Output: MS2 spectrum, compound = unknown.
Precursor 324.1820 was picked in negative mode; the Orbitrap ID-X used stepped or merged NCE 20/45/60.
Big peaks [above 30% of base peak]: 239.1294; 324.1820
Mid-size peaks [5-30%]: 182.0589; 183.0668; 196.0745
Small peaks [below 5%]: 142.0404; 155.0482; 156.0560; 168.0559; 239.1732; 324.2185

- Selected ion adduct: [M-H]-
- Predicted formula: C18H23N5O
- 2D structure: CCCNC(=O)c1c(N)n(CC(C)C)c2nc3ccccc3nc12
